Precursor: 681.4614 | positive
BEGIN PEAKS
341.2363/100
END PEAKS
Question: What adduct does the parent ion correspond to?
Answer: [2M+H]+
Question: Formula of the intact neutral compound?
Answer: C20H28N4O
Question: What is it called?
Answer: (1-{phenyl[({5H,6H,7H,8H,9H-[1,2,4]triazolo[4,3-a]azepin-3-yl}methyl)amino]methyl}cyclobutyl)methanol
Question: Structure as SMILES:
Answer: OCC1(C(NCc2nnc3n2CCCCC3)c2ccccc2)CCC1
Question: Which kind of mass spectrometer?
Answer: Bruker timsTOF Pro 2
Question: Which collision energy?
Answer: 20 eV
Question: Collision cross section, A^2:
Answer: 260.0
